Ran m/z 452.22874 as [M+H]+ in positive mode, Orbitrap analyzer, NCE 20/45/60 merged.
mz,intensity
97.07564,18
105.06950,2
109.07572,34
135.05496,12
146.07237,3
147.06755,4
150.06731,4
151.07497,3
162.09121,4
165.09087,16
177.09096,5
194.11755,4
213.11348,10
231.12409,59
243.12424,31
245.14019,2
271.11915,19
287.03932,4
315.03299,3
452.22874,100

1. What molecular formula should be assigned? C24H29N5O4
2. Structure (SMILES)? COc1ccc(CCNC(=O)Cn2c(-n3nc(C)cc3C)nc3c(c2=O)CCC3)cc1OC
